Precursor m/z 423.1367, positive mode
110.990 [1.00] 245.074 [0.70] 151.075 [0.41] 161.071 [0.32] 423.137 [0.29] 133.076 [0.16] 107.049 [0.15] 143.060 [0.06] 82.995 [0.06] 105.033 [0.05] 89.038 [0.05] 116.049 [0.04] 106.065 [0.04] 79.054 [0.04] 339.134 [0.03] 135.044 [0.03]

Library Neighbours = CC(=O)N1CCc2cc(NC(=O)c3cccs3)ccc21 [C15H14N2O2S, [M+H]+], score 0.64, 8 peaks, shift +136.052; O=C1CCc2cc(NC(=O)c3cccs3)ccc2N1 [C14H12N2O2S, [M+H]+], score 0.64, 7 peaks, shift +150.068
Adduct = [M+H]+
Neutral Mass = 422.1300
Formula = C23H22N2O4S
Fragments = 245.074 C13H13N2OS+, 161.071 C9H9N2O+, 151.075 C9H11O2+, 143.060 C9H7N2+, 133.076 C8H9N2+, 110.990 C5H3OS+, 107.049 C7H7O+, 82.995 C4H3S+
Diagnostic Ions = 107.049 = hydroxybenzyl
Rdbe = 14
Smiles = COc1ccc(CC(=O)Nc2ccc3c(c2)N(C(=O)c2cccs2)CC3)cc1OC
Instrument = Orbitrap ID-X, MSn scans merged into one pseudo-MS2
Collision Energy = merged NCE 20/30/40/60
